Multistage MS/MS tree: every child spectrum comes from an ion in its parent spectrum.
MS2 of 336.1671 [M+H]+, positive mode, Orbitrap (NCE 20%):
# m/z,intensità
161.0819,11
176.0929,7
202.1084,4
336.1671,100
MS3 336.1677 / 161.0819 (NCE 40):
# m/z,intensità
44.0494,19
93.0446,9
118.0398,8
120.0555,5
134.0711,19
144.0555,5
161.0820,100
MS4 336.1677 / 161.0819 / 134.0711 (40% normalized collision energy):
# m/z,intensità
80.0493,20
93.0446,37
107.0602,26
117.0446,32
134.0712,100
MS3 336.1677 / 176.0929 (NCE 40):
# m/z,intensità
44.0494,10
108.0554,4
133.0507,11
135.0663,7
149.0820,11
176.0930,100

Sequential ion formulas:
C16H18N9+, minus C8H9N5 gives C8H9N4+, minus CHN gives C7H8N3+
C16H18N9+, minus C8H8N4 gives C8H10N5+
- Molecular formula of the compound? C16H17N9
- Which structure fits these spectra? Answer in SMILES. Cn1cnc2c(N3CCN(c4ncnc5cc[nH]c45)CC3)ncnc21
